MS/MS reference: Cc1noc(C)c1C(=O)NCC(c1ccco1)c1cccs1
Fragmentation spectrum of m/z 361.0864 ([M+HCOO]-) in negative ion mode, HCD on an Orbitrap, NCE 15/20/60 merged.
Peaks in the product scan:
mass/charge: 41.9981,44.9977,135.0266,139.0507,163.0216,315.0805
rel. int.: 5,96,33,55,49,100
annotation: CNO-,-,C8H7S-,C6H7N2O2-,C9H7OS-,C16H15N2O3S-
